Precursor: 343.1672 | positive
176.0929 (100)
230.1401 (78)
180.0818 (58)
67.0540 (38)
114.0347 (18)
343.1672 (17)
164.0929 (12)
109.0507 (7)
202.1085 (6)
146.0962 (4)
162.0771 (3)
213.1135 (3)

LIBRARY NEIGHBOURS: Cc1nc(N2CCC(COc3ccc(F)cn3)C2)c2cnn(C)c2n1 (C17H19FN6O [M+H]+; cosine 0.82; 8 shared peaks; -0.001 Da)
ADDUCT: [M+H]+
FORMULA: C17H19FN6O
FRAGMENTS: 230.1401 C12H16N5+, 180.0818 C10H11FNO+, 176.0929 C8H10N5+, 114.0347 C5H5FNO+, 67.0540 C5H7+
SMILES: c1(C)nc2ncnn2c(N2CCC(COc3ccc(F)cn3)C2)c1C
INSTRUMENT: Orbitrap ID-X
COLLISION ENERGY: NCE 45
